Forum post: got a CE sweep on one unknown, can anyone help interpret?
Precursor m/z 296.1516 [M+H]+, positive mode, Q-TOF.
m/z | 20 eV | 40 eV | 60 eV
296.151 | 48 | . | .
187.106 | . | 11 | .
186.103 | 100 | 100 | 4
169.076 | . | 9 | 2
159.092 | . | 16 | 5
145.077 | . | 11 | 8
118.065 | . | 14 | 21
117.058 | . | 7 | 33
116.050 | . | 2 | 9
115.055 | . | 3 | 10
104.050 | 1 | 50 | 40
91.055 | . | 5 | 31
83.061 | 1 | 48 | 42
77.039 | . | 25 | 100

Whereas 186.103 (C11H12N3+) is the most intense fragment under gentle conditions, 77.039 (C6H5+) prevails under harsh ones.
1. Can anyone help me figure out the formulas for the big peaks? 186.103 C11H12N3+, 145.077 C9H9N2+, 83.061 C4H7N2+, 77.039 C6H5+
2. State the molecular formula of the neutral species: C16H17N5O
3. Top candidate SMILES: c1(C2CC2)noc(C(C)Nc2cnn(-c3ccccc3)c2)n1
